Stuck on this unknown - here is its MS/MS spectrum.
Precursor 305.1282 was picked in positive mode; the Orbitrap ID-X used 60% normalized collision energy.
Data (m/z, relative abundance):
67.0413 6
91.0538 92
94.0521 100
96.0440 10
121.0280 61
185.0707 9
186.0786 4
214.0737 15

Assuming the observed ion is [M+H]+, M is 305.1282 - 1.0073 = 304.1209 Da.
A 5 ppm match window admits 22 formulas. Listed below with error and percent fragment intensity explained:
C9H14F2N8O2 +0.5 ppm, 100%
C19H16N2O2 -0.8 ppm, 100%
C10H18FN6O2P -1.2 ppm, 100%
C16H17FN2O3 -4.6 ppm, 100%
Parsimony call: C19H16N2O2 (-0.8 ppm, RDBE 13) beats C9H14F2N8O2, which covers the fragments equally but needs more heteroatom kinds.
The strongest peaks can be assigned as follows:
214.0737 C12H10N2O2+, loss of C7H7
186.0786 C11H10N2O+, loss of C8H7O
185.0707 C11H9N2O+, loss of C8H8O
121.0280 C7H5O2+, loss of C12H12N2
94.0521 C5H6N2+, loss of C14H11O2
91.0538 C7H7+, loss of C12H10N2O2; benzyl/tropylium
Substructures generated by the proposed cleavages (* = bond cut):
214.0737 *Oc1ccc(C(=O)Nc2cccnc2)cc1
121.0280 *Oc1ccc(C(*)=O)cc1
94.0521 *Nc1cccnc1
91.0538 *Cc1ccccc1
The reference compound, O=C(Nc1cccnc1)c1ccc(OCc2ccccc2)cc1, has the formula C19H16N2O2.
